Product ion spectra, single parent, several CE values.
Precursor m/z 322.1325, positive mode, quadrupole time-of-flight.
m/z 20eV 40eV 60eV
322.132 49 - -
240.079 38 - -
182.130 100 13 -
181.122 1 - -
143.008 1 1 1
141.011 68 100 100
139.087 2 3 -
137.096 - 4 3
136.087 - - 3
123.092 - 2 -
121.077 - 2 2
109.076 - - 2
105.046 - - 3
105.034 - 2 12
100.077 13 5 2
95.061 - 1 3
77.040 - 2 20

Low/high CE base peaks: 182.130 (C9H16N3O+) / 141.011 (C7H6ClO+).
ADDUCT	[M+H]+
FORMULA	C16H20ClN3O2
SMILES	n1cc(C2(C)CN(Cc3ccc(O)c(Cl)c3)CCO2)cn1C
